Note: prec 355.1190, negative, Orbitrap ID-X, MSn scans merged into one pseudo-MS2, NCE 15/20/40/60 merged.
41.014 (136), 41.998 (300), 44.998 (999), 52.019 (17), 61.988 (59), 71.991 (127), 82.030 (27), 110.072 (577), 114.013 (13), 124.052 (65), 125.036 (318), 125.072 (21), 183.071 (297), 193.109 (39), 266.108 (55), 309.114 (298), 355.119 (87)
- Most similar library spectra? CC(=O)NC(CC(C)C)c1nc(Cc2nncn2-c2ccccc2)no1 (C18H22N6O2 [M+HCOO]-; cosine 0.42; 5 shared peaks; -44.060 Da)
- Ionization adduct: [M+HCOO]-
- What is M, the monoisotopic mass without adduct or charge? 310.1212
- Formula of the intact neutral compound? C12H18N6O2S
- Top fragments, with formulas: 309.114 C12H17N6O2S-; 266.108 C11H16N5OS-; 183.071 C7H11N4S-; 125.036 C5H5N2O2-; 124.052 C5H6N3O-; 110.072 C5H8N3-; 41.998 CNO-; 41.014 CHN2-
- Losses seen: CH2O2 (formic acid from the adduct) to 309.114
- Anyone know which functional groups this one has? amide, urea, piperazine
- Which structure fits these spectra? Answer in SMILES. Cc1nsc(N2CCN(C(=O)C3(NC(N)=O)CC3)CC2)n1
